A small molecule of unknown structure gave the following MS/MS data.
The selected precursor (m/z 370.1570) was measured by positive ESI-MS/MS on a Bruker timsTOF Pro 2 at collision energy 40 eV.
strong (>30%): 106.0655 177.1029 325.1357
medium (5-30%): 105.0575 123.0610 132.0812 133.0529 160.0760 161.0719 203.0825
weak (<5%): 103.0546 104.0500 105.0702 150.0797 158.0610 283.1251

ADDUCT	[M+H]+
NEUTRAL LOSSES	CH3NO (formamide (or NH3 + CO)) to 325.1357
FORMULA	C20H20FN3O3
GROUPS	amide, imide, aniline nitrogen, benzene ring, aryl fluoride
SMILES	NC(=O)Cc1ccc(NC2CC(=O)N(CCc3ccccc3F)C2=O)cc1
